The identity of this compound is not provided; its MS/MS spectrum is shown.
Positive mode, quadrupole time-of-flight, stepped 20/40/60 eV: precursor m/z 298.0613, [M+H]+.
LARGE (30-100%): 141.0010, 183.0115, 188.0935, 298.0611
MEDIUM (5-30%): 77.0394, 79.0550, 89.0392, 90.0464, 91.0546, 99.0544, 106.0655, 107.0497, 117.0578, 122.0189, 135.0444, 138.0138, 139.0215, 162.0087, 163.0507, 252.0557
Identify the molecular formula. C10H11N5O4S
Which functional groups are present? carboxylic acid, aniline nitrogen, sulfonamide, benzene ring
Structure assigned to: 2-{4-[(2-methyl-2H-1,2,3,4-tetrazol-5-yl)sulfamoyl]phenyl}acetic acid
Structure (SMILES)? Cn1nnc(NS(=O)(=O)c2ccc(CC(=O)O)cc2)n1
